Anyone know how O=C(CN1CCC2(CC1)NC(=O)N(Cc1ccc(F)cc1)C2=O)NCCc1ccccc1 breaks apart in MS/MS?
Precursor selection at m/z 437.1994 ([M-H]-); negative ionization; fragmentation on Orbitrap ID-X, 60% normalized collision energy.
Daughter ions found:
**Tall [over 30%]** 41.9980
**Medium [5 to 30%]** 288.1143 / 58.0292 / 260.0829 / 229.0770 / 91.0546 / 177.1023 / 139.0869 / 231.0927 / 290.1301 / 81.0452 / 219.0564
